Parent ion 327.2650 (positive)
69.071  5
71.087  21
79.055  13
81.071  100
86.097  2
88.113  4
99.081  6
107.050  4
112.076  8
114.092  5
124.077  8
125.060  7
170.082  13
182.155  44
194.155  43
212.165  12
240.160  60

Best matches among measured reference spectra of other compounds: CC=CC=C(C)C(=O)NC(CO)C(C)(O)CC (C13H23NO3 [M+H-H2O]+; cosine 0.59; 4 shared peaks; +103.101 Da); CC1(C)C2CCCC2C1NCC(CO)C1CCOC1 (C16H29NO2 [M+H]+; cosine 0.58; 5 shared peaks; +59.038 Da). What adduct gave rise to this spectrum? [M+H]+. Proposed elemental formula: C18H34N2O3. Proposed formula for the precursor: C18H35N2O3+. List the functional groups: amide. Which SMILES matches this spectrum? CC(C)(C)CNC(=O)CC1(C(=O)NCC(C)(C)C)CCOCC1. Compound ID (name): N-(2,2-dimethylpropyl)-4-{[(2,2-dimethylpropyl)carbamoyl]methyl}oxane-4-carboxamide. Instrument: Bruker timsTOF Pro 2. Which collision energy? 40 eV. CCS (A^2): 187.9.
